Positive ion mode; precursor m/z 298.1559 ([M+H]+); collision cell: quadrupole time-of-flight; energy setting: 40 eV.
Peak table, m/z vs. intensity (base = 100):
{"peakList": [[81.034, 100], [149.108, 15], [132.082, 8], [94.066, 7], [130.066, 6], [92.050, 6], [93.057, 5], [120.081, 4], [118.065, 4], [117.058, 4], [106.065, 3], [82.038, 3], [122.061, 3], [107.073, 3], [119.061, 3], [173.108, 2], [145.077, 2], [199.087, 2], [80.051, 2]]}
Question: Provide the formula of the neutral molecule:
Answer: C17H19N3O2
Question: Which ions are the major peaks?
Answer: 149.108 C9H13N2+, 132.082 C9H10N+, 81.034 C5H5O+
Question: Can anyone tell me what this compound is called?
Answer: (4R,5S)-1-cyclopropyl-4-{[(furan-2-yl)methyl]amino}-5-(pyridin-3-yl)pyrrolidin-2-one
Question: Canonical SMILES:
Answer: O=C1CC(NCc2ccco2)C(c2cccnc2)N1C1CC1
